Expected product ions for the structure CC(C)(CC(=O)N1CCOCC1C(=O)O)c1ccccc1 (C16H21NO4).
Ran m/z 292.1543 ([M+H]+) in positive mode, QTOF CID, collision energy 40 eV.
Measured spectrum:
Ion m/z | Intensity | Annotation
:-: | :-: | :-:
86.061 | 270 | C4H8NO+
91.055 | 551 | 
119.086 | 1000 | C9H11+
132.066 | 110 | C5H10NO3+
CCS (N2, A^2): 166.1
